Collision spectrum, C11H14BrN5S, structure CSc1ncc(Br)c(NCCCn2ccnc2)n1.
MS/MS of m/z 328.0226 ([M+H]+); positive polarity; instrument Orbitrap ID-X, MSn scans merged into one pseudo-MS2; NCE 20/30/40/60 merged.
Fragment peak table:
No.  peak_mz  Height  Ion
1  66.034  0.03  C4H4N+
2  104.933  0.03
3  129.929  0.04
4  131.944  0.17
5  156.939  0.02  C4H2BrN2+
6  158.955  0.06  C4H4BrN2+
7  183.950  0.03  C5H3BrN3+
8  187.904  0.02  C4HBrN2S+
9  202.927  0.27  C5H4BrN2S+
10  231.954  0.62  C6H7BrN3S+
11  259.985  1.00  C8H11BrN3S+
12  328.022  0.07  C11H15BrN5S+
